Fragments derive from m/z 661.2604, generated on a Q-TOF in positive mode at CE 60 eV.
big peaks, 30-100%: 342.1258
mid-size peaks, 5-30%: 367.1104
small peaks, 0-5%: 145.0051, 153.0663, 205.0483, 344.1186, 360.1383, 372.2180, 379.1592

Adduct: [2M+Na]+
Formula: C16H21N3O2S
Smiles: Cn1cc(S(=O)(=O)N2CCC(c3ccccc3)C2(C)C)cn1
Name: 4-[(2,2-dimethyl-3-phenylpyrrolidin-1-yl)sulfonyl]-1-methyl-1H-pyrazole
